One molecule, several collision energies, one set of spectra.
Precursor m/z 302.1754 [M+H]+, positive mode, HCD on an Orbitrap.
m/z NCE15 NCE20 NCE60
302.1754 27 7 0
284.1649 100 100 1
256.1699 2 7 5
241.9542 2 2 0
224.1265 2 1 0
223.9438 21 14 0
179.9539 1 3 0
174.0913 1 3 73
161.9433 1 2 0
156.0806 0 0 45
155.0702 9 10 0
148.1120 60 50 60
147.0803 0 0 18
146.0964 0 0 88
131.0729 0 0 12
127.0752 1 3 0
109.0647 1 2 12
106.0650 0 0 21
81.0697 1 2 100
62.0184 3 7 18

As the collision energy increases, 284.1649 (C18H22NO2+) gives way to 81.0697 (C6H9+) as the dominant ion.
Assign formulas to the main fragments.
284.1649 C18H22NO2+; 174.0913 C11H12NO+; 156.0806 C11H10N+; 155.0702 C8H11O3+; 148.1120 C10H14N+; 146.0964 C10H12N+; 131.0729 C9H9N+; 109.0647 C7H9O+
Q: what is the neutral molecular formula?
C18H23NO3
Connectivity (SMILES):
O=C(O)C1CCCCC1C(=O)Nc1cccc2c1CCCC2
